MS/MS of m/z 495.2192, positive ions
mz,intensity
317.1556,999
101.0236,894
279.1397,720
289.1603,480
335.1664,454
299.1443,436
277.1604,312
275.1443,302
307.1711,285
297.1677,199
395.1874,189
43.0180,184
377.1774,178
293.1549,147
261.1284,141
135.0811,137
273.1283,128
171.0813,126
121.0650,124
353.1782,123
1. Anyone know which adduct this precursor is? [M+H]+
2. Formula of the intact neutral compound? C26H32F2O7
3. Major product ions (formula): 317.1556 C16H23F2O4+, 289.1603 C18H22FO2+, 101.0236 C4H5O3+
4. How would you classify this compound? Steroids and steroid derivatives / Pregnane steroids
5. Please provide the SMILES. CC(=O)OCC(=O)C1(OC(C)=O)C(C)CC2C3CC(F)C4=CC(=O)C=CC4(C)C3(F)C(O)CC21C
6. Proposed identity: Diflorasone diacetate
7. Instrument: Orbitrap ID-X
8. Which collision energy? 15% (normalized)
